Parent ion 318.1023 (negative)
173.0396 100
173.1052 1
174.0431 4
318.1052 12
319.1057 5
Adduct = [M-H]-
Formula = C14H17N5O2S
Smiles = Cc1nc2cc(NS(=O)(=O)c3cn(C(C)C)cn3)ccc2[nH]1
Instrument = Bruker timsTOF Pro 2
Collision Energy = 20 eV
Ccs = 166.5
